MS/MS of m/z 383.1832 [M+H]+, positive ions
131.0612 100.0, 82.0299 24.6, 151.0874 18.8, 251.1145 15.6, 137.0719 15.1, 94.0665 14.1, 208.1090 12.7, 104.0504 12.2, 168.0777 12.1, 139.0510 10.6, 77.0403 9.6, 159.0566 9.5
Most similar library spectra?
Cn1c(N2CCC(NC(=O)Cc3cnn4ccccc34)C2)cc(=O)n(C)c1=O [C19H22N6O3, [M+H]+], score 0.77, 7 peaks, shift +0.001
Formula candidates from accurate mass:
C16H31O8P (+0.7 ppm), C21H25F3O3 (+0.9 ppm), C19H22N6O3 (+1.5 ppm), C16H26ClF3N4O (+3.1 ppm), C18H29F3O3S (-7.9 ppm); 84 CHNOPSFCl formulas within 10 ppm
Q: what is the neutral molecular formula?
C19H22N6O3
Identify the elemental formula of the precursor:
C19H23N6O3+
Key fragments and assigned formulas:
251.1145 C11H15N4O3+; 208.1090 C10H14N3O2+; 168.0777 C7H10N3O2+; 139.0510 C6H7N2O2+; 131.0612 C8H7N2+; 94.0665 C6H8N+; 82.0299 C4H4NO+; 77.0403 C6H5+
Name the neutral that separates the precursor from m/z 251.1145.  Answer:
C8H8N2
Predicted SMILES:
Cn1c(N2CCC(NC(=O)Cn3cc4ccccc4n3)C2)cc(=O)n(C)c1=O
Which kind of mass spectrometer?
Bruker timsTOF Pro 2
CE:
60 eV
CCS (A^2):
187.2
